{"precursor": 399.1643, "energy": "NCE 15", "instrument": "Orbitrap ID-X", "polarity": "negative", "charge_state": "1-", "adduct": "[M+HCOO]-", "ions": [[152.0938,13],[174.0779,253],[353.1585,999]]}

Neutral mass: 354.1665. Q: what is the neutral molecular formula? C15H18N10O. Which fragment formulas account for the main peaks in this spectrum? 353.1585 C15H17N10O-; 174.0779 C8H8N5-. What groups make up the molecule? urea; benzene ring. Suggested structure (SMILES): Cc1nnnn1-c1cccc(NC(=O)NC2CCc3nnnn3CC2)c1.
